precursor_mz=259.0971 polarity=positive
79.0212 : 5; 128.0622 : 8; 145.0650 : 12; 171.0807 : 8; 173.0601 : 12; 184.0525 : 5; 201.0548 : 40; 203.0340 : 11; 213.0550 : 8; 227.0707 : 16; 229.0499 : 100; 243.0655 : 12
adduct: [M+H]+
formula: C15H14O4
precursor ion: C15H15O4+
neutral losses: CH4O (methanol) to 227.0707
rdbe: 9
groups: methoxy, benzene ring
name: Xanthoxyletin
smiles: COc1c2c(cc3oc(=O)ccc13)OC(C)(C)C=C2
reported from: Clausena excavata, Citrus maxima, Pleiospermium alatum, among others
instrument: Orbitrap ID-X
collision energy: NCE 60
